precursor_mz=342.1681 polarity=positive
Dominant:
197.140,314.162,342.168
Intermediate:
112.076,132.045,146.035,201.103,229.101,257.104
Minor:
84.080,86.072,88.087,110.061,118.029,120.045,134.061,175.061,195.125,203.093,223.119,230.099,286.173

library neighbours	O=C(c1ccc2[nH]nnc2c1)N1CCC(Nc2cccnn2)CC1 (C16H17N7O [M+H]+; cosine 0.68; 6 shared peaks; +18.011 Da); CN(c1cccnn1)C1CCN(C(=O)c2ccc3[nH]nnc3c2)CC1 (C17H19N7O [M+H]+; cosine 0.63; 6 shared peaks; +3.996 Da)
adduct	[M+H]+
neutral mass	341.1600
candidate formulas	C16H19N7O2 (+2.3 ppm), C8H20F5N7O2 (+2.8 ppm), C15H24ClN5O2 (-3.0 ppm), C15H23N3O6 (+6.3 ppm); 44 CHNOPSFCl formulas within 10 ppm
formula	C16H19N7O2
rdbe	11
smiles	CN(C)c1noc(C2CCN(C(=O)c3cccc4nn[nH]c34)CC2)n1
name	5-[1-(1H-1,2,3-benzotriazole-7-carbonyl)piperidin-4-yl]-N,N-dimethyl-1,2,4-oxadiazol-3-amine
instrument	Bruker timsTOF Pro 2
collision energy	20 eV
ccs	171.2
